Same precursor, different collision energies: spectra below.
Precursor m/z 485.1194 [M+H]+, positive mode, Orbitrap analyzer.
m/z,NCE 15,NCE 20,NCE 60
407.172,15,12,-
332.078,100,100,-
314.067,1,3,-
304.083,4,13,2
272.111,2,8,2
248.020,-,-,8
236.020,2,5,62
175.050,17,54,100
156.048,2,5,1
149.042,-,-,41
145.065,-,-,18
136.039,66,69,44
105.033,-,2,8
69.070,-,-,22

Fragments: 332.078 C17H18NO2S2+; 304.083 C16H18NOS2+; 236.020 C11H10NOS2+; 149.042 C9H9S+; 145.065 C10H9O+; 136.039 C7H6NO2+; 69.070 C5H9+
Formula: C24H24N2O5S2
Smiles: Cc1ccc(C=C2SC(=S)N(CCCCCC(=O)Nc3ccc(C(=O)O)c(O)c3)C2=O)cc1
